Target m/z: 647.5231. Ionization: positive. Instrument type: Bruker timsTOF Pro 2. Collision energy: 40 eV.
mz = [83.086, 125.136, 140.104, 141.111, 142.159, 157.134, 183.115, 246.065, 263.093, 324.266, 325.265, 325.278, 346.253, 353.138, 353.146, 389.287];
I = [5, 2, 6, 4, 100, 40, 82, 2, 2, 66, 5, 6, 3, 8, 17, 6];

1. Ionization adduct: [2M+H]+
2. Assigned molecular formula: C18H33N3O2
3. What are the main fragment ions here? 324.266 C18H34N3O2+; 183.115 C9H15N2O2+; 157.134 C8H17N2O+; 142.159 C9H20N+; 83.086 C6H11+
4. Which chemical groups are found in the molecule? amide, urea
5. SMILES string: C(NC(=O)NC1CCC(C(=O)NC)CC1)C1CCCCC1CC
6. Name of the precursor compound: 4-({[(2-ethylcyclohexyl)methyl]carbamoyl}amino)-N-methylcyclohexane-1-carboxamide
